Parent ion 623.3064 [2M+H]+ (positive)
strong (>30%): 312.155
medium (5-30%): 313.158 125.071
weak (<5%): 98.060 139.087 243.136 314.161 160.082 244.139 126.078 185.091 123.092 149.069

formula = C14H21N3O5
groups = carboxylic acid; amide; morpholine; pyrazole
smiles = Cc1nn(C)c(C)c1OCC(=O)N1CCOCC1CC(=O)O
instrument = Bruker timsTOF Pro 2
collision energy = stepped 20/40/60 eV
ccs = 237.4
